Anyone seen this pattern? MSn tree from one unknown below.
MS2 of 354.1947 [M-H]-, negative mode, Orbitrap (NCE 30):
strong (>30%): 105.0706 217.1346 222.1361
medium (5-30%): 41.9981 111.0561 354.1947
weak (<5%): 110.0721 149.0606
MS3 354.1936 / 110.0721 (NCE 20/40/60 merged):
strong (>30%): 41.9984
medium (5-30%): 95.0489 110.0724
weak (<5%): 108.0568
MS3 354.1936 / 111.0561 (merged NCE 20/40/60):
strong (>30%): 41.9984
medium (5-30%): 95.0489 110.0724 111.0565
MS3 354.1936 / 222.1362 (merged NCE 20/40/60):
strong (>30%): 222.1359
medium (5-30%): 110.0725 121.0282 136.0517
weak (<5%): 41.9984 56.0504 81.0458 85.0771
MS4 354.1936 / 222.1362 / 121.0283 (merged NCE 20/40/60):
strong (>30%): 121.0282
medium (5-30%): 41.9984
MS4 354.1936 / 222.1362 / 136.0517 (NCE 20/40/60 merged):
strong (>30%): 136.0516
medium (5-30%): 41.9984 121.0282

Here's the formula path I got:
C19H24N5O2-, minus C14H16N2O2 gives C5H8N3-
C19H24N5O2-, minus C14H17N3O gives C5H7N2O-
C19H24N5O2-, minus C9H8O gives C10H16N5O-, minus C5H13N2 gives C5H3N3O-
C19H24N5O2-, minus C9H8O gives C10H16N5O-, minus C4H10N2 gives C6H6N3O-
formula	C19H25N5O2
smiles	Cc1ccc(CC(=O)N2CCN(C(=O)Nc3cc(C)nn3C)CC2)cc1
